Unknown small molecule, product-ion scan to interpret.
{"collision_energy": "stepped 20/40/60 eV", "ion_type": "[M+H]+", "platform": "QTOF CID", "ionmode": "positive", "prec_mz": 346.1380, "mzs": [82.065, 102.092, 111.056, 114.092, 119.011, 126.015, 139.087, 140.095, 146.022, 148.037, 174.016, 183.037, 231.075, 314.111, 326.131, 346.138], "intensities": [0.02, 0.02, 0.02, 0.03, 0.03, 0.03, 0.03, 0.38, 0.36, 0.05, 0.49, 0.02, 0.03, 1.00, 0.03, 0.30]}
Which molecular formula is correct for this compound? C15H18F3N3O3
SMILES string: COCCN1CCCN(C(=O)c2ccncc2C(F)(F)F)CC1=O
